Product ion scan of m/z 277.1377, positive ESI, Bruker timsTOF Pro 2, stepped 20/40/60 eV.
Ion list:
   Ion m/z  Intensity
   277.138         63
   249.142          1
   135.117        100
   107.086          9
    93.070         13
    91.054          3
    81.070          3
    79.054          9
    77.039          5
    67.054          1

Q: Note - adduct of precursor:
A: [M+H]+
Q: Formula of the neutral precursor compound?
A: C15H20N2OS
Q: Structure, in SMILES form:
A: Cc1cnc(NC(=O)C23CC4CC(CC(C4)C2)C3)s1
Q: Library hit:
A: N-(5-methyl-1,3-thiazol-2-yl)adamantane-1-carboxamide
